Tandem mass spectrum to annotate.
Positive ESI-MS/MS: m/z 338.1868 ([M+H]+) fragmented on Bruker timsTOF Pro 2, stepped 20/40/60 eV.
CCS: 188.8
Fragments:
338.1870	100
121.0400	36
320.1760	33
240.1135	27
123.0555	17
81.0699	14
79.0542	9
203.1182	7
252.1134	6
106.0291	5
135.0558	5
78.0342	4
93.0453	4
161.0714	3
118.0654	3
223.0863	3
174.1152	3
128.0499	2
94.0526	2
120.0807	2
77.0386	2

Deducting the [M+H]+ adduct from the precursor gives 338.1868 - 1.0073 = 337.1795 Da.
Filtering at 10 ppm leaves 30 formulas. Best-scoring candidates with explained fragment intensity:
C20H23N3O2 +1.5 ppm, 100%
C17H24FN3O3 -1.9 ppm, 81%
C15H24ClN7 +4.0 ppm, 81%
C13H20FN9O +6.0 ppm, 100%
Parsimony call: C20H23N3O2 (+1.5 ppm, RDBE 11) beats C13H20FN9O, which covers the fragments equally but needs more heteroatom kinds.
Which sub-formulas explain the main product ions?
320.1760 C20H22N3O+, loss of water (H2O)
252.1134 C15H14N3O+, loss of C5H10O
240.1135 C14H14N3O+, loss of C6H10O
203.1182 C12H15N2O+, loss of C8H9NO
123.0555 C6H7N2O+, loss of C14H17NO
121.0400 C6H5N2O+, loss of C14H19NO
106.0291 C6H4NO+, loss of C14H20N2O
81.0699 C6H9+, loss of C14H15N3O2
79.0542 C6H7+, loss of C14H17N3O2
Fragmentation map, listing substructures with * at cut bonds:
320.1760 *C1CCCCC1Nc1ccc(C(=O)N2CCc3ccccc32)cn1
252.1134 *C(*)Nc1ccc(C(=O)N2CCc3ccccc32)cn1
240.1135 *Nc1ccc(C(=O)N2CCc3ccccc32)cn1
203.1182 *C(=O)c1ccc(NC2CCCCC2*)nc1
With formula C20H23N3O2, the structure that explains the spectrum is O=C(c1ccc(NC2CCCCC2O)nc1)N1CCc2ccccc21.
